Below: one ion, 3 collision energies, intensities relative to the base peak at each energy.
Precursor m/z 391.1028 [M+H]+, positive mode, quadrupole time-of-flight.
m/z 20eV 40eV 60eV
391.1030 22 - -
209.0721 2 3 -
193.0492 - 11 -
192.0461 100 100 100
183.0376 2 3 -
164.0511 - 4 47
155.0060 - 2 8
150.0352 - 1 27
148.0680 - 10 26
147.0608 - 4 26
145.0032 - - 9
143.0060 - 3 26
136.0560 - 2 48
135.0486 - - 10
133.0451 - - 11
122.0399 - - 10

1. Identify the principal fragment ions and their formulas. 192.0461 C10H7FNO2+; 164.0511 C9H7FNO+; 150.0352 C8H5FNO+; 148.0680 C10H9F+; 147.0608 C10H8F+; 143.0060 C7H5ClF+; 136.0560 C8H7FN+; 133.0451 C9H6F+
2. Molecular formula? C20H17ClF2N2O2
3. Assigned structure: O=C1CCc2cc(C(=O)NCC3(c4ccc(F)cc4Cl)CC3)c(F)cc2N1
